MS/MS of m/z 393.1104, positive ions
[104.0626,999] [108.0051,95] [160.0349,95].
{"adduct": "[M+H]+", "candidate_formulas": "C18H20N2O6S (-2.8 ppm), C11H26ClN4O5PS (-4.8 ppm), C21H19F3O2S (-6.8 ppm); 182 CHNOPSFCl formulas within 10 ppm", "formula": "C18H20N2O6S", "smiles": "COc1ccc(CCNC(C)=O)cc1S(=O)(=O)Nc1cccc(C(=O)O)c1", "instrument": "Bruker timsTOF Pro 2", "collision_energy": "60 eV", "ccs": "201.4"}
